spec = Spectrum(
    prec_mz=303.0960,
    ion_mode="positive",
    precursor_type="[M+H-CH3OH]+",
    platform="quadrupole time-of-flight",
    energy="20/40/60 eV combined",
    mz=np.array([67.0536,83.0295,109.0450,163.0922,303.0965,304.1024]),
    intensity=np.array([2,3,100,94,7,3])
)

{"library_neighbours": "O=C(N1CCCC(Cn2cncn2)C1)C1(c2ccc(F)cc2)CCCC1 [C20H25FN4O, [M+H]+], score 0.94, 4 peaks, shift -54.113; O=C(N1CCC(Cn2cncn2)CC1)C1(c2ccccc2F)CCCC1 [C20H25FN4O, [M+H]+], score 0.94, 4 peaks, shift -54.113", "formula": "C17H19FN2O2S", "precursor_ion": "C16H16FN2OS+", "rdbe": "9", "groups": "amide; methoxy; benzene ring; thiazole; aryl fluoride", "name": "1-(4-fluorophenyl)-N-[4-(methoxymethyl)-1,3-thiazol-2-yl]cyclopentane-1-carboxamide", "smiles": "COCc1csc(NC(=O)C2(c3ccc(F)cc3)CCCC2)n1"}
